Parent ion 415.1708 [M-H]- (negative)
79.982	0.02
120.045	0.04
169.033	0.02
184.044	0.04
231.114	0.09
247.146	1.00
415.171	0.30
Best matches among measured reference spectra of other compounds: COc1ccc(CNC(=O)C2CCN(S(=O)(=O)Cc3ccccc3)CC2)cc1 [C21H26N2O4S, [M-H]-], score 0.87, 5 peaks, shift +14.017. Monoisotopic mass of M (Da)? 416.1770. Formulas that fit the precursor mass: C22H28N2O4S (+2.6 ppm), C13H25N10O4P (-4.1 ppm), C16H33O10P (-7.3 ppm), C19H30ClFN4OS (-7.7 ppm); 141 CHNOPSFCl formulas within 10 ppm. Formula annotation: C22H28N2O4S. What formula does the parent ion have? C22H27N2O4S-. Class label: Organoheterocyclic compounds > Piperidines. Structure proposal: COc1ccc(CNC(=O)C2CCN(S(=O)(=O)Cc3ccccc3C)CC2)cc1. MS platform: Bruker timsTOF Pro 2. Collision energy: 20/40/60 eV combined. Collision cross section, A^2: 197.8.
